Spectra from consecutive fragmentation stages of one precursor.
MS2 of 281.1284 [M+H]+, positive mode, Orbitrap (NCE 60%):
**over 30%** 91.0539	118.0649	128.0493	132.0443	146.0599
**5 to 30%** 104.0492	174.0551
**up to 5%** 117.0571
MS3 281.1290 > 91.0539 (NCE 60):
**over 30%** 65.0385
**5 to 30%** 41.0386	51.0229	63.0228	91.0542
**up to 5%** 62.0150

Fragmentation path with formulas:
C17H17N2O2+ -(C10H10N2O2)-> C7H7+
Which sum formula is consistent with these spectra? C17H16N2O2. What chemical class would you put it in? Organoheterocyclic compounds > Indoles and derivatives > Indolyl carboxylic acids and derivatives. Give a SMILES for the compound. c1cccc(CNC(C(=O)O)c2c[nH]c3ccccc23)c1.
